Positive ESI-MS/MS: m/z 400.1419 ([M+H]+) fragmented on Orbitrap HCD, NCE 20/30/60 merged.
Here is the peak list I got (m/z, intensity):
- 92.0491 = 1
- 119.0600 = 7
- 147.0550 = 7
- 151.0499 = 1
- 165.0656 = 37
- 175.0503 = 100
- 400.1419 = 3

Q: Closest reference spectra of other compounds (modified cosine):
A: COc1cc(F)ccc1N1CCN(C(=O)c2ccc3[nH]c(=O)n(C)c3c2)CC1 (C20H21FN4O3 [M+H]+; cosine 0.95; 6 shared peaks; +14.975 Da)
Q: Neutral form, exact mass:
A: 399.1350
Q: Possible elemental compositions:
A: C16H27F2NO4S2 (-0.8 ppm), C21H22ClN3O3 (-0.9 ppm), C15H25F3N3O2PS (-2.7 ppm); 67 CHNOPSFCl formulas within 5 ppm
Q: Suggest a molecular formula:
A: C21H22ClN3O3
Q: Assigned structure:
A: Cn1c(=O)[nH]c2ccc(C(=O)NCC3(c4ccccc4Cl)CCOCC3)cc21
